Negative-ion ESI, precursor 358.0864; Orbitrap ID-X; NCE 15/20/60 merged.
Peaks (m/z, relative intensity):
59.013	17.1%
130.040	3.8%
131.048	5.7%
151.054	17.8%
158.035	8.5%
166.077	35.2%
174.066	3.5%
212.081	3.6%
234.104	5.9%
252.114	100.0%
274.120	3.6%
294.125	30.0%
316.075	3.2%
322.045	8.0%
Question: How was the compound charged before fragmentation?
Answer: [M-H]-
Question: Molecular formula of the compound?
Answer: C14H18FN3O5S
Question: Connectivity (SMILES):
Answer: CC(=O)OC(C)(C)C(=O)Nc1cc2c(cc1F)N(C)S(=O)(=O)N2C
